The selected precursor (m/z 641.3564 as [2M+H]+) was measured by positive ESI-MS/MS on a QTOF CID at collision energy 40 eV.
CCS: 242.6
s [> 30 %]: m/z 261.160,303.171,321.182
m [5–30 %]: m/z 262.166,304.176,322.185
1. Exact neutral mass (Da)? 320.1736
2. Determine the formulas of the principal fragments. 321.182 C17H25N2O4+; 303.171 C17H23N2O3+; 261.160 C15H21N2O2+
3. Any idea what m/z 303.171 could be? C17H23N2O3+
4. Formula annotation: C17H24N2O4
5. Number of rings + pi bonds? 7
6. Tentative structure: CC1(C)CCc2onc(C(=O)N3CCCCC3CC(=O)O)c2C1
